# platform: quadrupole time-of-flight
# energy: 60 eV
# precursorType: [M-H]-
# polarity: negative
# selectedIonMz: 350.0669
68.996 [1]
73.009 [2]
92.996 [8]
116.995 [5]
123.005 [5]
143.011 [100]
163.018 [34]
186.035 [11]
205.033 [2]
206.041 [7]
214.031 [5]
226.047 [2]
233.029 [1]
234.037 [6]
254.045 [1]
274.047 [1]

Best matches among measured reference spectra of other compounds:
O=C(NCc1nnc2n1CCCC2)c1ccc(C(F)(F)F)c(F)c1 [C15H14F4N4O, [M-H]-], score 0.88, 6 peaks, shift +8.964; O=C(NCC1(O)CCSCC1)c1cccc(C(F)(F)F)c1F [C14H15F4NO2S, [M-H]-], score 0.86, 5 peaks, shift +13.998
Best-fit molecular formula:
C15H9F4N5O
Assigned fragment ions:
163.018 C7H3F4-, 143.011 C7H2F3-, 123.005 C7HF2-
Count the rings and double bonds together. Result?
12
In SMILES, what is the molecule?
O=C(Nc1ccccc1-c1nn[nH]n1)c1cccc(C(F)(F)F)c1F
Name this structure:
2-fluoro-N-[2-(2H-1,2,3,4-tetrazol-5-yl)phenyl]-3-(trifluoromethyl)benzamide
